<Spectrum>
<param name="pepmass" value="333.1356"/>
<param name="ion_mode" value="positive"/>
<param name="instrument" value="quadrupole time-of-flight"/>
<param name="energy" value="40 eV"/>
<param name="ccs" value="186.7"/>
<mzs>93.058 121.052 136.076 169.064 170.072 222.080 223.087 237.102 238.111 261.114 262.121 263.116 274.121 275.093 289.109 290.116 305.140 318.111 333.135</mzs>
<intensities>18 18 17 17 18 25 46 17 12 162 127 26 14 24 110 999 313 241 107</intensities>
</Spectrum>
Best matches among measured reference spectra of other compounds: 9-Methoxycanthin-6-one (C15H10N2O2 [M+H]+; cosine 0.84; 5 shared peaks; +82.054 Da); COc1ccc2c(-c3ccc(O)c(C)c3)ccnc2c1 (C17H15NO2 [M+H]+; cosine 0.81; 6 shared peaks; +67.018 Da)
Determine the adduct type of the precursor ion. [M+H]+
What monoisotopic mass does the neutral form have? 332.1273
Candidate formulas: C10H25ClN4O4S (-0.5 ppm), C15H25Cl2F3 (-0.7 ppm), C19H16N4O2 (+3.0 ppm), C10H24N2O8S (+9.0 ppm); 64 CHNOPSFCl formulas within 10 ppm
Neutral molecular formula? C19H16N4O2
What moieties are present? methoxy, benzene ring, imidazole
Any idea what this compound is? 5-methoxy-6-methyl-2-[4-(pyrazin-2-yloxy)phenyl]-1H-1,3-benzodiazole
What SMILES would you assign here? COc1cc2nc(-c3ccc(Oc4cnccn4)cc3)[nH]c2cc1C
